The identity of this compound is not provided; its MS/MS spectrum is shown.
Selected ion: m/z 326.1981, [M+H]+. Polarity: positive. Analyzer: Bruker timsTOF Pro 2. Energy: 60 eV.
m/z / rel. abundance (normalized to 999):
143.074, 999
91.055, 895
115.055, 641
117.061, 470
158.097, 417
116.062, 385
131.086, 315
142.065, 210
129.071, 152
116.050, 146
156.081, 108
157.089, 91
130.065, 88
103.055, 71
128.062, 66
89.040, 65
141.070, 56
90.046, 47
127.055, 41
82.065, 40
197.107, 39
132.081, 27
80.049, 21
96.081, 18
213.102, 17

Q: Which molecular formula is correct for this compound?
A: C18H23N5O
Q: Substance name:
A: 2-[2-({3-hydroxy-3-[(1H-1,2,3-triazol-1-yl)methyl]pyrrolidin-1-yl}methyl)phenyl]-2-methylpropanenitrile
Q: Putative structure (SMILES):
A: CC(C)(C#N)c1ccccc1CN1CCC(O)(Cn2ccnn2)C1
